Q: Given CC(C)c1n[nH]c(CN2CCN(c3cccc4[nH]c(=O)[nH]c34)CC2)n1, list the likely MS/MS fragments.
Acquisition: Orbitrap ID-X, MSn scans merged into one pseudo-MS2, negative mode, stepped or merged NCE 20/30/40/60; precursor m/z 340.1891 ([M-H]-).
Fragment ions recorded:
HIGH [> 30 %]:
217.1092 [C11H13N4O-]
MID [5–30 %]:
340.1885 [C17H22N7O-]; 160.0517 [C8H6N3O-]; 158.0360 [C8H4N3O-]; 148.0516 [C7H6N3O-]; 147.0438 [C7H5N3O-]; 41.9984 [CNO-]
